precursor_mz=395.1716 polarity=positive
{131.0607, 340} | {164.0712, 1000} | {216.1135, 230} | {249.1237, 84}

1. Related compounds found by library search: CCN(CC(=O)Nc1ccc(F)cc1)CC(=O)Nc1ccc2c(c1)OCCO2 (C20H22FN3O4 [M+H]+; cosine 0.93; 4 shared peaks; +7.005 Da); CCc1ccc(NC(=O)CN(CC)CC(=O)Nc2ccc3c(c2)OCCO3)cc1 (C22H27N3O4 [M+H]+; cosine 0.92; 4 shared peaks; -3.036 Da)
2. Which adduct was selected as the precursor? [M+H]+
3. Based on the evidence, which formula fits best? C21H22N4O4
4. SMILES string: c1(NC(=O)CN(CC)CC(=O)Nc2cccc(C#N)c2)ccc2c(c1)OCCO2
5. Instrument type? Bruker timsTOF Pro 2
6. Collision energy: 40 eV
7. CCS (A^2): 203.6
